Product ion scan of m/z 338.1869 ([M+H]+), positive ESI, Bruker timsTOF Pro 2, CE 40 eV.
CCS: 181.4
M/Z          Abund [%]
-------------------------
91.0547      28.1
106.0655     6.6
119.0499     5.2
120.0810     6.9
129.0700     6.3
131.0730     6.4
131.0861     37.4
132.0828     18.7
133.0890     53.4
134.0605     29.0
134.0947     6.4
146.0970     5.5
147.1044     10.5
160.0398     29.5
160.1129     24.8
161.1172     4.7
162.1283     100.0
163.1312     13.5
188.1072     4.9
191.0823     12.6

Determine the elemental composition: C20H23N3O2. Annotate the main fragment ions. 162.1283 C11H16N+; 133.0890 C9H11N+; 131.0861 C10H11+. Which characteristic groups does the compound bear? amide, urea, benzene ring. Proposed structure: CN(CC1(c2ccccc2)CC1)C(=O)NCc1cccc(C(N)=O)c1.
